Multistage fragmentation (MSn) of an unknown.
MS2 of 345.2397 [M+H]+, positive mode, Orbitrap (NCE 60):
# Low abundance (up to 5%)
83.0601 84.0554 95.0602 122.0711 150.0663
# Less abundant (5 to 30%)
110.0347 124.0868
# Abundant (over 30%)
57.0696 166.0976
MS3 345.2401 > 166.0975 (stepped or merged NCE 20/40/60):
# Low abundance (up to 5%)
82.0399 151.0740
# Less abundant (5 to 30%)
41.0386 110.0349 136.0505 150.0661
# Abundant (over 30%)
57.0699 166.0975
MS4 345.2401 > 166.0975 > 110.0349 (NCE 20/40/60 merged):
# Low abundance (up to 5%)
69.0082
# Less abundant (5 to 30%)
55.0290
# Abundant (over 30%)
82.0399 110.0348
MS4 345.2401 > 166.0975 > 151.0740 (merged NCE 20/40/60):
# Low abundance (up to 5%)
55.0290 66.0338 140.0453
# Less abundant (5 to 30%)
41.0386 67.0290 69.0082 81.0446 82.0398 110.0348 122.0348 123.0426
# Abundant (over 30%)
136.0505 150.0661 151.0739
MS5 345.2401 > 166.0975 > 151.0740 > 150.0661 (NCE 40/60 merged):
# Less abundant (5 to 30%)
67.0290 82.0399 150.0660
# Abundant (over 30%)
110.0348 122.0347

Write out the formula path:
C18H29N6O+ -(C10H17N3)-> C8H12N3O+ -(C4H8)-> C4H4N3O+
C18H29N6O+ -(C10H17N3)-> C8H12N3O+ -(CH3)-> C7H9N3O+ -(H)-> C7H8N3O+
State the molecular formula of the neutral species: C18H28N6O
Compound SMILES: Cc1nccc(CNC(=O)Nc2cc(C(C)(C)C)nn2C(C)(C)C)n1
